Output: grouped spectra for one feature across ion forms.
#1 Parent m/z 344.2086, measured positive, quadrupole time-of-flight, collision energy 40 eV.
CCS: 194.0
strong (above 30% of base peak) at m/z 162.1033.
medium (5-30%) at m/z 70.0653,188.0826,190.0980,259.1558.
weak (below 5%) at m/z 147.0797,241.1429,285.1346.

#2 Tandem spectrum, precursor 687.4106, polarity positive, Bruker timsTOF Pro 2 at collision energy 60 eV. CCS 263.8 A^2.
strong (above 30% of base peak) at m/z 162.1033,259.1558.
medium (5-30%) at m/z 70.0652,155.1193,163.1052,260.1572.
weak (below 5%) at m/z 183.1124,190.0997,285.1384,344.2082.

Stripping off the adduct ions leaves 343.2013 from 344.2086 as [M+H]+, 343.2017 from 687.4106 as [2M+H]+.
{"formula": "C18H25N5O2", "fragments": "from the [2M+H]+ precursor, 259.1558 C14H19N4O+; 162.1033 C9H12N3+; 155.1193 C8H15N2O+; 70.0652 C4H8N+", "smiles": "Cc1nc2cc(NC(=O)C3CCCN3C(=O)NC(C)C)ccc2n1C", "name": "(2S)-N2-(1,2-dimethyl-1H-1,3-benzodiazol-5-yl)-N1-(propan-2-yl)pyrrolidine-1,2-dicarboxamide"}
